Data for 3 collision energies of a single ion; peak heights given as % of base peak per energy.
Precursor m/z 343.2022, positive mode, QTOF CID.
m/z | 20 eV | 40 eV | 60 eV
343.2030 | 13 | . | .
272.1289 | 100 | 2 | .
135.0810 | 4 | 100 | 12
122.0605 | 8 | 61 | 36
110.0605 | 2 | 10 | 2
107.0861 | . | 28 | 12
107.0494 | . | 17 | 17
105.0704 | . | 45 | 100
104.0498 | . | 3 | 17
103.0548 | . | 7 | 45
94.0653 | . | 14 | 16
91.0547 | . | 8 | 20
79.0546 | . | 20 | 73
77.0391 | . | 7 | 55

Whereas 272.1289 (C16H18NO3+) is the most intense fragment under gentle conditions, 105.0704 (C8H9+) prevails under harsh ones.
Q: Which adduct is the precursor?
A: [M+H]+
Q: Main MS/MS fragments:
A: 272.1289 C16H18NO3+; 135.0810 C9H11O+; 122.0605 C7H8NO+; 107.0861 C8H11+; 107.0494 C7H7O+; 105.0704 C8H9+; 104.0498 C7H6N+; 103.0548 C8H7+
Q: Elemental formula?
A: C20H26N2O3
Q: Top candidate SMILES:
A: CCc1ccc(OCC(=O)NCC(c2ccco2)N2CCCC2)cc1
